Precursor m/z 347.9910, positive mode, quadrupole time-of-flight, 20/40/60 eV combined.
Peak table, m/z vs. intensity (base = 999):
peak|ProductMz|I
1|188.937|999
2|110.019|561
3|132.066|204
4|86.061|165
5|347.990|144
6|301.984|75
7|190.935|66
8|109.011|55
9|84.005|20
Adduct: [M+H]+
Fragments: 301.984 C11H13BrNO2S+, 188.937 C6H6BrS+, 132.066 C5H10NO3+, 110.019 C6H6S+, 86.061 C4H8NO+
Neutral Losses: CH2O2 (formic acid (or H2O + CO)) to 301.984
Formula: C12H14BrNO4S
Smiles: C(C)(C(=O)N1CCOC(C(=O)O)C1)c1ccc(Br)s1
